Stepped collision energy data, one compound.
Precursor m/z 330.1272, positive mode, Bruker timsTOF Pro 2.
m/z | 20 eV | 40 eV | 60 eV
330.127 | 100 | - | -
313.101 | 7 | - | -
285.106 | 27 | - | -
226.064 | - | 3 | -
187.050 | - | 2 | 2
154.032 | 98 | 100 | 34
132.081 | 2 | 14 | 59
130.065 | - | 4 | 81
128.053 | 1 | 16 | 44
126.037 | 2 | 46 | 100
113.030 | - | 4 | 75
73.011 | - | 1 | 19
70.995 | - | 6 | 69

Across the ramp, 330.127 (C17H20N3O2S+) is the base peak at the low end and 126.037 (C6H8NS+) at the high end.
Precursor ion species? [M+H]+. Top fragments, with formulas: 285.106 C16H17N2OS+, 154.032 C7H8NOS+, 132.081 C9H10N+, 130.065 C9H8N+, 128.053 C6H10NS+, 126.037 C6H8NS+, 113.030 C5H7NS+. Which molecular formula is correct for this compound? C17H19N3O2S. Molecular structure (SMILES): CCc1nc(C)c(C(=O)N2Cc3ccccc3CC2C(N)=O)s1.
